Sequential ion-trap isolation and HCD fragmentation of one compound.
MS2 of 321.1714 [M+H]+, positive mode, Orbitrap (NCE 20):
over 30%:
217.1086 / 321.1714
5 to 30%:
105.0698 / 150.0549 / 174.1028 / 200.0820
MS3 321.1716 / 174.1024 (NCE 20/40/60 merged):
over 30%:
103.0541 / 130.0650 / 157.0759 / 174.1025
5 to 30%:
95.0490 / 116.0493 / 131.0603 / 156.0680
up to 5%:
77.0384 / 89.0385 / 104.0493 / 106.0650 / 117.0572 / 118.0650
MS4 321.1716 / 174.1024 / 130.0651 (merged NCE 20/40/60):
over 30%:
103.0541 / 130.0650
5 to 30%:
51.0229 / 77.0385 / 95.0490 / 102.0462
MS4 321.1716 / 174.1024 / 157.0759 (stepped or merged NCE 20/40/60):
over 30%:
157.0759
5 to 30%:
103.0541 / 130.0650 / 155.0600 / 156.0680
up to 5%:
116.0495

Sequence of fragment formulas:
C19H21N4O+, minus C9H9NO gives C10H12N3+, minus CH4N2 gives C9H8N+
C19H21N4O+, minus C9H9NO gives C10H12N3+, minus H3N gives C10H9N2+
Q: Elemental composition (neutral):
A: C19H20N4O
Q: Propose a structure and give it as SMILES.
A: CC(NC(=O)NCc1ccccc1-n1ccnc1)c1ccccc1
